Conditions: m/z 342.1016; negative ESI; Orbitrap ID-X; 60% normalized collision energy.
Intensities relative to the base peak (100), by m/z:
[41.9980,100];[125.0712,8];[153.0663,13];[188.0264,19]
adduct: [M-H]-
formula: C18H18ClN3O2
fragments: 188.0264 C11H7ClN-; 153.0663 C7H9N2O2-; 41.9980 CNO-
smiles: O=C(CNC(=O)c1cncc(-c2ccc(Cl)cc2)c1)NCC1CC1
